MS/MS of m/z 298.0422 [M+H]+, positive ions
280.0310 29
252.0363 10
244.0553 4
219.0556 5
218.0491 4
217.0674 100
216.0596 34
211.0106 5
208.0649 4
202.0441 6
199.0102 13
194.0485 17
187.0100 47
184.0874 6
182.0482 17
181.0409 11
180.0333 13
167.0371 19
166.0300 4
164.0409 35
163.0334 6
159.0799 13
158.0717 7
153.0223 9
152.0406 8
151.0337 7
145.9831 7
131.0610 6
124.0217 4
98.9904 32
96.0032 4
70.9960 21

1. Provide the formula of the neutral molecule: C12H12ClN3O2S
2. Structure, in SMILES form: Cc1sc(C=Cc2nn(C)c(C)c2Cl)nc1C(=O)O
3. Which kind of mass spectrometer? Bruker timsTOF Pro 2
4. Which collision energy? 40 eV
5. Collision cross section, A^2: 169.3
